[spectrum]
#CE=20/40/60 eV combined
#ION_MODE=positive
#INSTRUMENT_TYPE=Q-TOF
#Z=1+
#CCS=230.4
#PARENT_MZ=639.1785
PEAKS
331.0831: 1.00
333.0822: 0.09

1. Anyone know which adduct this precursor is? [2M+Na]+
2. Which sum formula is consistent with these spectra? C13H16N4O3S
